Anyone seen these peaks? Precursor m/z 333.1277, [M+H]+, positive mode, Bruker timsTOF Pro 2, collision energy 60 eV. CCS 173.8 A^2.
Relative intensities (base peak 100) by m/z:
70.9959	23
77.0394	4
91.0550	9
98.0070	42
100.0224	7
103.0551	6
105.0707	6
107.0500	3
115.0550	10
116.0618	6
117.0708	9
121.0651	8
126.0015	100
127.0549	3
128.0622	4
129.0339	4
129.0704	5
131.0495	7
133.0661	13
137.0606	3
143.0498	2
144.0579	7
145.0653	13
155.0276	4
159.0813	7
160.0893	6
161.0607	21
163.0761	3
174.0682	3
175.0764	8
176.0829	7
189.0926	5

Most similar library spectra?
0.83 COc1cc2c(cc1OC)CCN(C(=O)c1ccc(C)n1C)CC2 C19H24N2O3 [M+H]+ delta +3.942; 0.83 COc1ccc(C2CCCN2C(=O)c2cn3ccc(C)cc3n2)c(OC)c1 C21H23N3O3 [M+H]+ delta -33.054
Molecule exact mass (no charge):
332.1195
Formulas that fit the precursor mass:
C13H19F2N4O2P (-2.8 ppm), C17H20N2O3S (+2.9 ppm), C18H21O4P (+8.1 ppm), C14H21F5OS (-8.7 ppm), C22H20OS (-9.2 ppm); 72 CHNOPSFCl formulas within 10 ppm
Elemental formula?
C17H20N2O3S
Give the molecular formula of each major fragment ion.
161.0607 C10H9O2+; 145.0653 C10H9O+; 133.0661 C9H9O+; 126.0015 C5H4NOS+; 98.0070 C4H4NS+
Peaks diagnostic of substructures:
91.0550 = benzyl/tropylium
2D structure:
COc1cc(CC2CN(C(=O)c3scnc3C)C2)cc(OC)c1
Annotated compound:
5-{3-[(3,5-dimethoxyphenyl)methyl]azetidine-1-carbonyl}-4-methyl-1,3-thiazole
